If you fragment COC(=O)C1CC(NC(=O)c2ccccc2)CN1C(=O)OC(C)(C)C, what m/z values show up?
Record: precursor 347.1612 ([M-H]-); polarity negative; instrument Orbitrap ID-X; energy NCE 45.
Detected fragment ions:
- large [30-100%]: 41.9980 [CNO-]; 120.0447 [C7H6NO-]; 187.0864 [C11H11N2O-]; 247.1076 [C13H15N2O3-]; 112.0033 [C4H2NO3-]; 200.0706 [C12H10NO2-]
